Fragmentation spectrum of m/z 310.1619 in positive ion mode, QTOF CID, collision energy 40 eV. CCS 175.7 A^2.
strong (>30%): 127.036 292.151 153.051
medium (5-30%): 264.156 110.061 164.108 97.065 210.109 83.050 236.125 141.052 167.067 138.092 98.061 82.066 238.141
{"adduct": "[M+H]+", "formula": "C17H21F2NO2", "smiles": "O=C(N1CCC(Cc2cc(F)ccc2F)CC1)C1(CO)CC1"}
